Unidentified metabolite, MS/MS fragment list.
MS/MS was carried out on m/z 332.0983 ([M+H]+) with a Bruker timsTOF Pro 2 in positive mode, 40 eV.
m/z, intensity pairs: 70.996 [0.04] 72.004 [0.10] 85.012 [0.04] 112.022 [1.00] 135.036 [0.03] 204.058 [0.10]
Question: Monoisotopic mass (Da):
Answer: 331.0903
Question: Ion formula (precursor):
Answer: C15H15FN5OS+
Question: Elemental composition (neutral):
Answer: C15H14FN5OS
Question: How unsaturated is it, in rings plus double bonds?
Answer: 11
Question: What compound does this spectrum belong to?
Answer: 1-(4-fluorophenyl)-5-methyl-N-[(4-methyl-1,3-thiazol-2-yl)methyl]-1H-1,2,4-triazole-3-carboxamide
Question: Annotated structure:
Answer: Cc1csc(CNC(=O)c2nc(C)n(-c3ccc(F)cc3)n2)n1
